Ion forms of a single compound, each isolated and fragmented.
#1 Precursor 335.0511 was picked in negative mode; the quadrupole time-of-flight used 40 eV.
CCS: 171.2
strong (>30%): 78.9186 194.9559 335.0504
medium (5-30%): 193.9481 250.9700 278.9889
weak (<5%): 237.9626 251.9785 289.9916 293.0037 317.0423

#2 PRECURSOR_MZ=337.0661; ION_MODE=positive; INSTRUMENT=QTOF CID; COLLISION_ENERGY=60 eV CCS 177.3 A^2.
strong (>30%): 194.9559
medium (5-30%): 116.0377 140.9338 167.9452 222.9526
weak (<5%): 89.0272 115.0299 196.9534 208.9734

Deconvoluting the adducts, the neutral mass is 336.0584 from 335.0511 as [M-H]-; 336.0588 from 337.0661 as [M+H]+.
1. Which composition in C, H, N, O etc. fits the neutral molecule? C14H17BrN4O
2. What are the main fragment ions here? from the [M-H]- precursor, 278.9889 C10H8BrN4O-, 250.9700 C9H6BrN3O-, 194.9559 C7H4BrN2-, 193.9481 C7H3BrN2-, 78.9186 Br-
3. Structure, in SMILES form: c1(Br)cc(C(=O)N(C)C(CN)C2CC2)c2nc[nH]c2c1
